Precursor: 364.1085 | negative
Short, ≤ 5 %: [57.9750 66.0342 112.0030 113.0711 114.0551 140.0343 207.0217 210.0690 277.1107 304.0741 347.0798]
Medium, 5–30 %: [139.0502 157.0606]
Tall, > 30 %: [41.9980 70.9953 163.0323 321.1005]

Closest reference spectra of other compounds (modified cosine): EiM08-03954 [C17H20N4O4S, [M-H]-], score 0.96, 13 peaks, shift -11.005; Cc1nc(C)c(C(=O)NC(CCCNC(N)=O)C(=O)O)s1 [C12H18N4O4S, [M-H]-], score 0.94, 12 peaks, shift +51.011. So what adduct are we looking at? [M-H]-. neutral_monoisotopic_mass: 365.1158. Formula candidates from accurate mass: C15H19N5O4S (0.0 ppm), C12H20FN5O5S (-3.1 ppm), C12H26ClFNO6P (-3.4 ppm); 56 CHNOPSFCl formulas within 5 ppm. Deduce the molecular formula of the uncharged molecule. C15H19N5O4S. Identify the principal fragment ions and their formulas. 41.9980 CNO-. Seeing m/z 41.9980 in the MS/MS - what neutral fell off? C14H18N4O3S. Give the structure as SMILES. N(C(=O)c1sc(-n2cccc2)nc1C)C(CCCNC(N)=O)C(=O)O. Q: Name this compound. EiM08-09953. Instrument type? Orbitrap ID-X. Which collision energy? NCE 30%.
